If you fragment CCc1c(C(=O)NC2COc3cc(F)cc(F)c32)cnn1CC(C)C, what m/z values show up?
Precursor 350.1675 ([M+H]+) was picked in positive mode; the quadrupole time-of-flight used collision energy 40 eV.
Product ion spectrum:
{85.0406, 56}
{97.0771, 372}
{123.0561, 674}
{127.0361, 227}
{140.0826, 1000}
{155.0311, 234}
{196.1452, 88}
{294.1055, 108}
